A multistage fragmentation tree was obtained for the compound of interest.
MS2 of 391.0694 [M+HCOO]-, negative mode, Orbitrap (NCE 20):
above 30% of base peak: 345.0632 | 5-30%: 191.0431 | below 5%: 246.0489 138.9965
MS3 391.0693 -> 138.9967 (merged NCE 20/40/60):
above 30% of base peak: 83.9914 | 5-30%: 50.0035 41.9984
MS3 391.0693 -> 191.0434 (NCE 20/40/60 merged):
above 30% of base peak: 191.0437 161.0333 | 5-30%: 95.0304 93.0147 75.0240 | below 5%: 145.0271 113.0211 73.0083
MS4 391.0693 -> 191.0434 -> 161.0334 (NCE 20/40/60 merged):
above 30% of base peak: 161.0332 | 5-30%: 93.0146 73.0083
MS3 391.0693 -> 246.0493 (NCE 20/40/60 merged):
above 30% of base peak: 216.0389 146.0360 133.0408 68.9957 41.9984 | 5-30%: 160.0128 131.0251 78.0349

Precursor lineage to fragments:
C14H14F3N4O4S- -(C9H11F3N2O3)-> C5H3N2OS-
C14H14F3N4O4S- -(C7H8N2O3S)-> C7H6F3N2O- -(CH2O)-> C6H4F3N2-
C14H14F3N4O4S- -(C5H7NO2S)-> C9H7F3N3O2-
1. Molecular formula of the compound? C13H13F3N4O2S
2. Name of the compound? N-[(1,3-thiazol-2-yl)methyl]-2-[3-(trifluoromethyl)-1H,4H,6H,7H-pyrano[4,3-c]pyrazol-1-yl]acetamide
3. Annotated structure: O=C(Cn1nc(C(F)(F)F)c2c1CCOC2)NCc1nccs1
